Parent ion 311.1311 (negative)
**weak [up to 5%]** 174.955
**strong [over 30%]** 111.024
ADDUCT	[M-H]-
CANDIDATE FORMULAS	C17H17FN4O (-0.8 ppm), C9H19ClF2N8 (-1.8 ppm), C20H16N4 (+2.8 ppm), C16H24O4S (-3.7 ppm); 20 CHNOPSFCl formulas within 5 ppm
FORMULA	C17H17FN4O
SMILES	Fc1ccc(OCCNc2nccn3nc(C4CC4)cc23)cc1
INSTRUMENT	Orbitrap ID-X
COLLISION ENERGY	20% (normalized)
